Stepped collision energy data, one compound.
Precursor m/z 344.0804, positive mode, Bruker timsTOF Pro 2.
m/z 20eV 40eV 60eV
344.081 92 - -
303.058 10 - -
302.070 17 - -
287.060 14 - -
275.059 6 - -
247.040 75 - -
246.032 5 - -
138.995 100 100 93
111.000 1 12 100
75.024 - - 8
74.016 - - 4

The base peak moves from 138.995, C7H4ClO+, at the lowest energy to 111.000, C6H4Cl+, at the highest.
adduct	[M+H]+
fragments	302.070 C15H13ClN3O2+; 138.995 C7H4ClO+; 111.000 C6H4Cl+
formula	C17H14ClN3O3
smiles	c1(COc2ccc(NC(=O)c3ccccc3Cl)cc2)nc(C)no1
